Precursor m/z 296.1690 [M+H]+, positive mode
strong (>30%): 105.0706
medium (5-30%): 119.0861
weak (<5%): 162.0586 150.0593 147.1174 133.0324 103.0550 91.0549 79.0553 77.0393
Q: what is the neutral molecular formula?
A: C16H25NO2S
Q: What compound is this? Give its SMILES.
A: Cc1cccc(C(C)(C)CNC2CCCS(=O)(=O)C2)c1
Q: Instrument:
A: Bruker timsTOF Pro 2
Q: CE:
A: 40 eV
Q: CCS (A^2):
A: 171.1
